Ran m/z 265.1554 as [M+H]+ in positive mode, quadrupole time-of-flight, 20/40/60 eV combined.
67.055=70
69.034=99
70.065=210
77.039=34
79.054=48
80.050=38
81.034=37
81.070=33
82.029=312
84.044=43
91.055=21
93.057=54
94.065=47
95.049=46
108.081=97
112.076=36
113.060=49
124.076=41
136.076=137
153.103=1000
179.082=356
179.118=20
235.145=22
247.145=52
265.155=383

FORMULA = C14H20N2O3
PRECURSOR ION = C14H21N2O3+
FRAGMENTS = 179.082 C9H11N2O2+; 153.103 C8H13N2O+; 136.076 C8H10NO+; 108.081 C7H10N+; 82.029 C4H4NO+; 70.065 C4H8N+; 69.034 C4H5O+; 67.055 C5H7+
DIAGNOSTIC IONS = 70.065 = pyrrolinium (proline/pyrrolidine immonium)
GROUPS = amide; pyrrolidine
SMILES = Cc1cc(C2CCCN2C(=O)C2CCOC2C)on1
